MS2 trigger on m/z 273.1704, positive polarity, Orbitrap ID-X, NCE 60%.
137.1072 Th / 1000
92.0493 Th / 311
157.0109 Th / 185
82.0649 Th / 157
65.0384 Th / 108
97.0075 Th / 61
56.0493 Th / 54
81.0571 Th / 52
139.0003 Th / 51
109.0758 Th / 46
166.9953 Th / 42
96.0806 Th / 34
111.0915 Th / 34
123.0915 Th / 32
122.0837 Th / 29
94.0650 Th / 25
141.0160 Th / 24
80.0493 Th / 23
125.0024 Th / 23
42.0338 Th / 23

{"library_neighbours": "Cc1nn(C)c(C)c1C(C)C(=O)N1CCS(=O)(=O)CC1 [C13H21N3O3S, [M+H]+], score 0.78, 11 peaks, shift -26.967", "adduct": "[M+H]+", "neutral_mass": "272.1637", "formula": "C15H20N4O", "fragments": "137.1072 C8H13N2+, 123.0915 C7H11N2+, 111.0915 C6H11N2+, 109.0758 C6H9N2+, 92.0493 C6H6N+, 56.0493 C3H6N+", "rdbe": "8", "smiles": "Cc1nn(C)c(C)c1C(C)C(=O)NCc1cccnc1"}
